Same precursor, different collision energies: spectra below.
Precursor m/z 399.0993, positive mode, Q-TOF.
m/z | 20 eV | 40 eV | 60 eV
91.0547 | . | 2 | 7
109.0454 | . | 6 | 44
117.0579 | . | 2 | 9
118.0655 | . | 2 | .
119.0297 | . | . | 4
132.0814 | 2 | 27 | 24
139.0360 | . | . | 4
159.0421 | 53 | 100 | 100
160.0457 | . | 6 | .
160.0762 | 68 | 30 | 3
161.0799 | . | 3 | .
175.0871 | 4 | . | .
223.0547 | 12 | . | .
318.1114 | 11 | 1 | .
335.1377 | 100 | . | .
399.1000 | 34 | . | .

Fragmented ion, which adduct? [M+H]+
Q: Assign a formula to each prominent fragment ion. 160.0762 C10H10NO+; 159.0421 C8H6F3+
Write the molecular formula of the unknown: C18H17F3N2O3S
What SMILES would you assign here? O=C1Cc2ccccc2N1CCNS(=O)(=O)Cc1ccccc1C(F)(F)F
